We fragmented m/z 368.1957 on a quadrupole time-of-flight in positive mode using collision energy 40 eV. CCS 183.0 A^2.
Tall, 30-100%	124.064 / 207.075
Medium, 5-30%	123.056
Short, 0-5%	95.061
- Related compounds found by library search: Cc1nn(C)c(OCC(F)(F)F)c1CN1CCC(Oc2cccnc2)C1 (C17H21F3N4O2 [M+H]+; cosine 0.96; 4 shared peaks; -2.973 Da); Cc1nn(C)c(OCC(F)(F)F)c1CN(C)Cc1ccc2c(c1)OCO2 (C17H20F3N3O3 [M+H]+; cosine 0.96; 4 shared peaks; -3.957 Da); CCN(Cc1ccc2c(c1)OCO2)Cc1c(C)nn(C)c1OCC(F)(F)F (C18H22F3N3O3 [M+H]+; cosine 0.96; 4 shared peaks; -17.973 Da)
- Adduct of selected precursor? [M+H]+
- Candidate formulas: C16H34ClN3S2 (+0.4 ppm), C19H24F3N3O (+3.5 ppm), C22H23F2N3 (+6.6 ppm), C16H33NO4S2 (+9.0 ppm); 47 CHNOPSFCl formulas within 10 ppm
- Which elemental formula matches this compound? C19H24F3N3O
- What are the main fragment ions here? 207.075 C8H10F3N2O+; 124.064 C6H8N2O+; 123.056 C6H7N2O+
- Any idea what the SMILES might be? Cc1nn(C)c(OCC(F)(F)F)c1CN1CCC(Cc2ccccc2)C1
- Common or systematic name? 4-[(3-benzylpyrrolidin-1-yl)methyl]-1,3-dimethyl-5-(2,2,2-trifluoroethoxy)-1H-pyrazole
